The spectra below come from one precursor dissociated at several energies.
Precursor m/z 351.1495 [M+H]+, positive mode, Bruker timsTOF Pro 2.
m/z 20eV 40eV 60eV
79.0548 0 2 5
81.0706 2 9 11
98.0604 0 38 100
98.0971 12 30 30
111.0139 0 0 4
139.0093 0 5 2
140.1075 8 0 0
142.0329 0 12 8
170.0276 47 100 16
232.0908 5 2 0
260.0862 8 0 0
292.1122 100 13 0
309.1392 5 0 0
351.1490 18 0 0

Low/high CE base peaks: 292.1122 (C14H18N3O2S+) / 98.0604 (C5H8NO+).
{"formula": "C16H22N4O3S", "smiles": "COCc1nc(C)c(-c2nc(C3(NC(C)=O)CCCCC3)no2)s1"}
